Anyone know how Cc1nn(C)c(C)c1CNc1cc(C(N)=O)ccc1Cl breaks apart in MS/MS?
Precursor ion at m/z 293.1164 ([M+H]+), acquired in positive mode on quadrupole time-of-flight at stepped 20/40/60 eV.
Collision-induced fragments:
82.0660 <11%>, 90.0343 <3%>, 94.0657 <4%>, 109.0765 <2%>
111.0921 <8%>, 123.0923 <100%>, 126.0109 <4%>, 154.0058 <6%>
183.0328 <5%>, 197.0948 <3%>, 212.1193 <6%>, 240.1138 <25%>
260.0581 <3%>, 276.0908 <61%>, 293.1170 <13%>
